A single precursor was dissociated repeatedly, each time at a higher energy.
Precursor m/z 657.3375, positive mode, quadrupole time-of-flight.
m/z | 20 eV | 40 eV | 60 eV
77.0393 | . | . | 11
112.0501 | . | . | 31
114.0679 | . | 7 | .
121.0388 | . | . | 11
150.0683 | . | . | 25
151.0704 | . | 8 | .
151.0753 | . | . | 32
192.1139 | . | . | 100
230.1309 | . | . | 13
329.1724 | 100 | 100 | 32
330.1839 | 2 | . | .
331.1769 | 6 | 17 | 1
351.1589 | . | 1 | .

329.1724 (C16H21N6O2+) is most intense at low collision energy but is overtaken by 192.1139 (C10H14N3O+) at high collision energy.
How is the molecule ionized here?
[2M+H]+
Identify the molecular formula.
C16H20N6O2
Compound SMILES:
Cc1ccnc(C(=O)N2CCC(C3CC3)C2c2n[nH]c(=O)n2C)n1
